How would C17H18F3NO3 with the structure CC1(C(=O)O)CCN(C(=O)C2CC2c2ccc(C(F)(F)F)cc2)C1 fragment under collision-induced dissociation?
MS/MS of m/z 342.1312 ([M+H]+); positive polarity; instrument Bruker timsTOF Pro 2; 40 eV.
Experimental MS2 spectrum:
(84.0813, 0.42) = C5H10N+
(112.0760, 0.25) = C6H10NO+
(116.0631, 0.09)
(127.0545, 1.00) = C10H7+
(130.0868, 0.17) = C6H12NO2+
(144.0573, 0.38) = C10H8O+
(165.0515, 0.51) = C10H7F2+
(185.0580, 0.39) = C10H8F3+
(193.0469, 0.83)
(195.0423, 0.50) = C11H6F3+
(213.0532, 0.60) = C11H8F3O+
(223.0493, 0.23)
CCS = 260.2
